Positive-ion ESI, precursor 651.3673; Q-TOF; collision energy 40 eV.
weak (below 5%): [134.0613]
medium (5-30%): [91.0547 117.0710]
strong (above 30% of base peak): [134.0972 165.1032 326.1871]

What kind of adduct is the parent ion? [2M+H]+. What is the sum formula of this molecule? C19H23N3O2. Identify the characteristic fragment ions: 91.0547 = benzyl/tropylium. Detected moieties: amide, primary amine, benzene ring. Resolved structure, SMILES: CNC(=O)c1ccc(NC(=O)C(N)CCc2ccccc2)c(C)c1.
